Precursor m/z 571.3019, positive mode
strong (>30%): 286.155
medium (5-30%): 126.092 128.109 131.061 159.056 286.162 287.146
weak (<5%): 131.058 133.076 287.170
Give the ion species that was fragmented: [2M+H]+. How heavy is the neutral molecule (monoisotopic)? 285.1477. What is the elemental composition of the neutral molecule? C16H19N3O2. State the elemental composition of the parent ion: C32H39N6O4+. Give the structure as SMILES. O=C(Cc1c[nH]c2ncccc12)N1CCOC2CCCC21. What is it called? 1-[(4aR,7aS)-octahydrocyclopenta[b][1,4]oxazin-4-yl]-2-{1H-pyrrolo[2,3-b]pyridin-3-yl}ethan-1-one. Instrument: Bruker timsTOF Pro 2. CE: 60 eV. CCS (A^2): 242.5.
